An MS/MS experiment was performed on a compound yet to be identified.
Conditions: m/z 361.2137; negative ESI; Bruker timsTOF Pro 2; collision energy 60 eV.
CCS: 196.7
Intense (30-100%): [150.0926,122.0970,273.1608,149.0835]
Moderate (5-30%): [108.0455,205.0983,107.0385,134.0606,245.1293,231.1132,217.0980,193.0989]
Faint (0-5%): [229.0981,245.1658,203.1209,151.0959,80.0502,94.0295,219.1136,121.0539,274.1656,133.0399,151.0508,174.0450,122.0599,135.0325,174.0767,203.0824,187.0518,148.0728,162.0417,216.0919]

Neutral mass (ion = [M-H]-): 361.2137 + 1.0073 = 362.2210 Da.
Mass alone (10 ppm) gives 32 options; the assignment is C20H30N2O4, error +1.2 ppm, RDBE 7.
Going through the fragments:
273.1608 C16H21N2O2-, loss of C4H8O2
205.0983 C11H13N2O2-, loss of C9H16O2
150.0926 C9H12NO-, loss of C11H17NO3
122.0970 C8H12N-, loss of C12H17NO4
108.0455 C6H6NO-, loss of C14H23NO3
Interpreted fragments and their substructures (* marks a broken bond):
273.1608 *CC(*)C1CCCN1C(=O)c1cc(O)nc(CC(C)C)c1
150.0926 *c1cc(O)nc(CC(C)C)c1
108.0455 *Cc1cc(*)cc(O)n1
With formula C20H30N2O4, the structure that explains the spectrum is CC(C)Cc1cc(C(=O)N2CCCC2C2COCCC2(C)O)cc(O)n1.
